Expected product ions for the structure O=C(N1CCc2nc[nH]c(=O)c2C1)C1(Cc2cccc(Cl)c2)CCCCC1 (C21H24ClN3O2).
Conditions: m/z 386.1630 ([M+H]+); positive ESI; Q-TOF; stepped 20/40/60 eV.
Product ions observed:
80.0502 8
95.0861 4 C7H11+
108.0449 39 C6H6NO+
123.0558 18 C6H7N2O+
125.0156 65 C7H6Cl+
135.0559 13 C7H7N2O+
139.0314 16 C8H8Cl+
151.0313 4 C9H8Cl+
152.0823 19 C7H10N3O+
207.0942 8 C13H16Cl+
386.1642 100 C21H25ClN3O2+
CCS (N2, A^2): 183.4
